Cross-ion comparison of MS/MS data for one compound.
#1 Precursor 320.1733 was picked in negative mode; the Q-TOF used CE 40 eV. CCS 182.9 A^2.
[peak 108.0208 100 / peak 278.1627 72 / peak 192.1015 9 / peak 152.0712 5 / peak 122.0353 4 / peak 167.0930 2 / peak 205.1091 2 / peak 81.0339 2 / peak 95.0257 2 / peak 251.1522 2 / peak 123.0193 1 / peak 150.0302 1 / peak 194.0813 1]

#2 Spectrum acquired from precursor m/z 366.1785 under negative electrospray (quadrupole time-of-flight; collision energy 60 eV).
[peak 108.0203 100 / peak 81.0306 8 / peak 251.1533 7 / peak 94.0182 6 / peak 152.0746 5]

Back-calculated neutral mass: 321.1806 from 320.1733 as [M-H]-; 321.1803 from 366.1785 as [M+HCOO]-.
1. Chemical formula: C15H23N5O3
2. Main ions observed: from the [M+HCOO]- precursor, 251.1533 C12H19N4O2-; 108.0203 C4H2N3O-
3. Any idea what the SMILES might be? CC(=O)N1CCCCC1C(=O)Nc1cnn(CC(=O)N(C)C)c1
